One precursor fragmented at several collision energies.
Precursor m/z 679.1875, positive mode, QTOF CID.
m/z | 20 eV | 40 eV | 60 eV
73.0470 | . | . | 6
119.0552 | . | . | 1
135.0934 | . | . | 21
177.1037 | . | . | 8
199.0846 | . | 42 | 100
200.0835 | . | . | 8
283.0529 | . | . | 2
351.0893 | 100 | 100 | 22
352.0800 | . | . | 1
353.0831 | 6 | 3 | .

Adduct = [2M+Na]+
Formula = C16H16N4O2S
Smiles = CC(=O)N(C)c1ccccc1NCc1noc(-c2ccsc2)n1
